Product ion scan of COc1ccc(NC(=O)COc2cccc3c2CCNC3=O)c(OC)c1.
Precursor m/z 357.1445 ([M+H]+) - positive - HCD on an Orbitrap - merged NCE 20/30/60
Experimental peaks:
low abundance [up to 5%]: m/z 93.0570 [C6H7N+], 103.0538 [C8H7+], 121.0645 [C8H9O+], 162.0546 [C9H8NO2+], 194.0813 [C10H12NO3+], 204.0656 [C11H10NO3+], 339.1333 [C19H19N2O4+]
less abundant [5 to 30%]: m/z 110.0596 [C6H8NO+], 130.0647 [C9H8N+], 138.0546 [C7H8NO2+], 151.0624 [C8H9NO2+], 153.0781 [C8H11NO2+], 154.0861 [C8H12NO2+], 161.0468 [C9H7NO2+], 163.0625 [C9H9NO2+], 164.0703 [C9H10NO2+], 176.0705 [C10H10NO2+], 195.0890 [C10H13NO3+]
abundant [over 30%]: m/z 166.0862 [C9H12NO2+], 357.1441 [C19H21N2O5+]
